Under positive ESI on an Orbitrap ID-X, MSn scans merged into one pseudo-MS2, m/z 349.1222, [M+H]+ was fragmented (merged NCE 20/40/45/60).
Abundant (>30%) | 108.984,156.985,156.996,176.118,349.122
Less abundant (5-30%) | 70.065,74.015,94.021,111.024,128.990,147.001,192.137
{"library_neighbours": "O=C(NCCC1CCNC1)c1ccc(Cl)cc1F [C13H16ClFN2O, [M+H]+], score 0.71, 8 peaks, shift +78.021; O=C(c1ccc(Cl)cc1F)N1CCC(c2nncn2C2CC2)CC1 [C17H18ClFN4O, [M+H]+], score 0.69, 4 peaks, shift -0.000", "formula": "C17H18ClFN4O", "fragments": "192.137 C10H16N4+; 176.118 C10H14N3+; 156.985 C7H3ClFO+; 128.990 C6H3ClF+; 108.984 C6H2Cl+", "rdbe": "10", "smiles": "Cc1cc(CNC(=O)c2ccc(F)cc2Cl)nc(N2CCCC2)n1"}
